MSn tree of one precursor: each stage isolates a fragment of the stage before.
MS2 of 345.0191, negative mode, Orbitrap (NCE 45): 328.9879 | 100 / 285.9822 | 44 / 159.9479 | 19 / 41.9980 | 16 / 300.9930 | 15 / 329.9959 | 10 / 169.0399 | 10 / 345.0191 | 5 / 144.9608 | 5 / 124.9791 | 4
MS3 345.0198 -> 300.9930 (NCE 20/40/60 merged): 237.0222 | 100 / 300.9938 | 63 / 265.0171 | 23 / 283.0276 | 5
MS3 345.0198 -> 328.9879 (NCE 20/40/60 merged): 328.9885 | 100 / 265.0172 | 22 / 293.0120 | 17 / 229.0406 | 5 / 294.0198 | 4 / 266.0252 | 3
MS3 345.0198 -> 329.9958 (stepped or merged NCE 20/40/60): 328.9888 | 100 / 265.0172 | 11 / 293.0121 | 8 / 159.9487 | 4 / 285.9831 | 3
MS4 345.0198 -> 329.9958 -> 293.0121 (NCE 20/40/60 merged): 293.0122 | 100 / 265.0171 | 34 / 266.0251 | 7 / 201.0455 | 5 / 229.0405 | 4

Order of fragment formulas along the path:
C17H11Cl2N2O2- -(C2H4O)-> C15H7Cl2N2O-
C17H11Cl2N2O2- -(CH4)-> C16H7Cl2N2O2-
C17H11Cl2N2O2- -(CH3)-> C16H8Cl2N2O2- -(ClH2)-> C16H6ClN2O2-
1. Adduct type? [M-H]-
2. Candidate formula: C17H12Cl2N2O2
3. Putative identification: 3,5-dichloro-4-methoxy-N-(5-quinolinyl)benzamide
4. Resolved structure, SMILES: COc1c(Cl)cc(C(=O)Nc2cccc3ncccc23)cc1Cl
